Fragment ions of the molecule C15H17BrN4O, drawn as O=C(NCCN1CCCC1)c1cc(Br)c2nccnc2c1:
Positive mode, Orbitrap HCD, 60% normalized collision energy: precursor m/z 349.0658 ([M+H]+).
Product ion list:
BEGIN PEAKS
72.081;10 [C4H10N+]
98.096;5 [C6H12N+]
128.037;2 [C8H4N2+]
206.955;10 [C8H4BrN2+]
224.965;23
234.951;100 [C9H4BrN2O+]
277.992;14 [C11H9BrN3O+]
END PEAKS
